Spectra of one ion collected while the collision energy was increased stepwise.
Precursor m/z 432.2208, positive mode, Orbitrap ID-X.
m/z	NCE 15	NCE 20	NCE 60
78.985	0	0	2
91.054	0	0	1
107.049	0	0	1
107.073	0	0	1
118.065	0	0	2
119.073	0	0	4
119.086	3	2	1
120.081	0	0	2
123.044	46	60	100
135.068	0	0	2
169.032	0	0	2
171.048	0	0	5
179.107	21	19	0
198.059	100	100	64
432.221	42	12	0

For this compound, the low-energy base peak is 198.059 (C9H12NO2S+) and the high-energy base peak is 123.044 (C7H7O2+).
1. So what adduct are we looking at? [M+H]+
2. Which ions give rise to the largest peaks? 198.059 C9H12NO2S+; 179.107 C11H15O2+; 123.044 C7H7O2+
3. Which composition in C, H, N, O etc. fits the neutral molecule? C24H33NO4S
4. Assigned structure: c1cc(S(C)(=O)=O)cc2c1CN(C(C)(C)CCc1ccc(O)c(OC(C)(C)C)c1)C2
